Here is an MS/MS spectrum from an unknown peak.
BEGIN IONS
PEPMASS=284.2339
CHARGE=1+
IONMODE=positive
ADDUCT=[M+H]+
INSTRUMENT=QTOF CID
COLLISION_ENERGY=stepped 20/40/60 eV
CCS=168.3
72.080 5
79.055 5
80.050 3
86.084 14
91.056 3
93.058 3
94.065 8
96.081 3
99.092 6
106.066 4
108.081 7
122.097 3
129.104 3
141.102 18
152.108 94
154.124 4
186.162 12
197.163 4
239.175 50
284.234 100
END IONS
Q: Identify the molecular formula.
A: C15H29N3O2
Q: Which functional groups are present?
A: amide; tertiary amine; pyrrolidine
Q: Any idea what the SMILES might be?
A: CCCNC(=O)CN1CC(N(C)C)C2(CCOCC2)C1
Q: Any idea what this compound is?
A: 2-[4-(dimethylamino)-8-oxa-2-azaspiro[4.5]decan-2-yl]-N-propylacetamide
